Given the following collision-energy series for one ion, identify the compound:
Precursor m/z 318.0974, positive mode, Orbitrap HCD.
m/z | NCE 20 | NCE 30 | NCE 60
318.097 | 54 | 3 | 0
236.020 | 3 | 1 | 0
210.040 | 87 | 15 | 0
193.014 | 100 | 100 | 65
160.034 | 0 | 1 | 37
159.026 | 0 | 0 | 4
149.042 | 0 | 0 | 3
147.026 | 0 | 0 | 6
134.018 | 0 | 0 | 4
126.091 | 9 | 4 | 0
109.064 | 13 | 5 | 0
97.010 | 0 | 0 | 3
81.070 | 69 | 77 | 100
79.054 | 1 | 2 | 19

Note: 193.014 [C10H9S2+] is the top peak at low CE, replaced by 81.070 [C6H9+] once the energy is high.
adduct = [M+H]+
fragments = 210.040 C10H12NS2+, 193.014 C10H9S2+, 109.064 C7H9O+, 81.070 C6H9+, 79.054 C6H7+
formula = C17H19NOS2
smiles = O=C(NCCc1ccc(-c2cccs2)s1)C1CC=CCC1
